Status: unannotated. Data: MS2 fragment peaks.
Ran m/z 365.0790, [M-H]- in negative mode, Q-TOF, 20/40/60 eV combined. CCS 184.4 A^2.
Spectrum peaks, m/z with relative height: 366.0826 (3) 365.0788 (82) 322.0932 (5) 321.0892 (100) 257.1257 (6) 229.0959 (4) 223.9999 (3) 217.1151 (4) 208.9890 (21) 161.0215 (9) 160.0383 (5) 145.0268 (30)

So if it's [M-H]-, the molecule itself is 365.0790 + 1.0073 = 366.0863 Da.
Formula: C14H17F3N2O4S, +0.4 ppm, RDBE 6 (one of 147 candidates at 10 ppm).
Fragments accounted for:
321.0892 C13H16F3N2O2S-, loss of carbon dioxide (CO2)
208.9890 C7H4F3O2S-, loss of C7H12N2O2
145.0268 C7H4F3-, loss of C7H12N2O4S
Substructure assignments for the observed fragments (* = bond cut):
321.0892 *C(C)N1CCN(S(=O)(=O)c2ccc(C(F)(F)F)cc2)CC1
208.9890 *S(=O)(=O)c1ccc(C(F)(F)F)cc1
145.0268 *c1ccc(C(F)(F)F)cc1
The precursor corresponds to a C14H17F3N2O4S species with structure CC(C(=O)O)N1CCN(S(=O)(=O)c2ccc(C(F)(F)F)cc2)CC1.
